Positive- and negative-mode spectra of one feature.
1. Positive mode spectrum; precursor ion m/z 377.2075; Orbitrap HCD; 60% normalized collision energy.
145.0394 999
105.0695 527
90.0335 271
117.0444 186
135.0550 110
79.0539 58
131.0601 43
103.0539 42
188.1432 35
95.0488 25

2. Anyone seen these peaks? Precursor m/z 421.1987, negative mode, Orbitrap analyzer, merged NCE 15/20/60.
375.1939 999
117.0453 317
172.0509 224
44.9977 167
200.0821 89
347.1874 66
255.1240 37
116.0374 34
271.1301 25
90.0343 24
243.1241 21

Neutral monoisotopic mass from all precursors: 376.2002 from 377.2075 as [M+H]+; 376.2005 from 421.1987 as [M+HCOO]-.
Formula: C21H24N6O
Fragments: from the [M+H]+ precursor, 188.1432 C13H18N+, 105.0695 C8H9+, 103.0539 C8H7+, 90.0335 C6H4N+, 79.0539 C6H7+
Smiles: O=C(NCC1CCN(CCc2ccccc2)C1)c1ccc(-n2cnnn2)cc1
